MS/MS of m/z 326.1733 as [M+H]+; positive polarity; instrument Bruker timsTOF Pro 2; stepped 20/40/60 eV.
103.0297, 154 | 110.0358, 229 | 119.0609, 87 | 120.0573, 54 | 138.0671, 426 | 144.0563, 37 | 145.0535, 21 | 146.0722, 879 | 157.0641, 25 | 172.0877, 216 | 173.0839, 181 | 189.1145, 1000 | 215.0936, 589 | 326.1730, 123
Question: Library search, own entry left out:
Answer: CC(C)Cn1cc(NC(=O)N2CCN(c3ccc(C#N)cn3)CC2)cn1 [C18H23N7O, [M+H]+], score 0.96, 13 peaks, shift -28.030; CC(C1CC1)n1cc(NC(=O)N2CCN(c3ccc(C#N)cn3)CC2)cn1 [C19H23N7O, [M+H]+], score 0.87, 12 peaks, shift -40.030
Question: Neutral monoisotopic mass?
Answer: 325.1651
Question: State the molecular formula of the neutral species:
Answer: C16H19N7O
Question: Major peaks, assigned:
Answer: 215.0936 C11H11N4O+; 189.1145 C10H13N4+; 146.0722 C8H8N3+
Question: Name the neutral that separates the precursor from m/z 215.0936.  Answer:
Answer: C5H9N3
Question: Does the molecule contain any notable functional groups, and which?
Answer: nitrile, urea, pyridine, piperazine, pyrazole
Question: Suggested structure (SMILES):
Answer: CCn1cc(NC(=O)N2CCN(c3ccc(C#N)cn3)CC2)cn1
